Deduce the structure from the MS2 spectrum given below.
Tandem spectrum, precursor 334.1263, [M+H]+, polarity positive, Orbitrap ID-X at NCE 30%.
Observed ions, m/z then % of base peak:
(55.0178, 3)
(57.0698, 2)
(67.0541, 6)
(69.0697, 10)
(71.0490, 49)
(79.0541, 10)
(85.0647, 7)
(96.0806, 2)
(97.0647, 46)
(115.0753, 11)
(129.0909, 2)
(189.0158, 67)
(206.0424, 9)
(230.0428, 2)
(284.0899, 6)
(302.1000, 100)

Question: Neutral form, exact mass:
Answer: 333.1188
Question: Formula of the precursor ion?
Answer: C15H19F3NO4+
Question: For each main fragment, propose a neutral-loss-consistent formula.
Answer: 302.1000 C14H15F3NO3+; 206.0424 C8H7F3NO2+; 189.0158 C8H4F3O2+; 115.0753 C6H11O2+; 97.0647 C6H9O+; 79.0541 C6H7+; 71.0490 C4H7O+; 69.0697 C5H9+
Question: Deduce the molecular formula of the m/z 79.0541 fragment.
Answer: C6H7+
Question: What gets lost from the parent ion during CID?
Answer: CH4O (methanol) to 302.1000
Question: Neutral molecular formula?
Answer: C15H18F3NO4
Question: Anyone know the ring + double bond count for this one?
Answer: 6
Question: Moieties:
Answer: amide; methoxy; benzene ring; trifluoromethyl
Question: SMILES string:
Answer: c1(C(=O)NC(COC)C2CCCO2)ccc(OC(F)(F)F)cc1
Question: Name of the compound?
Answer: N-[2-methoxy-1-(oxolan-2-yl)ethyl]-4-(trifluoromethoxy)benzamide
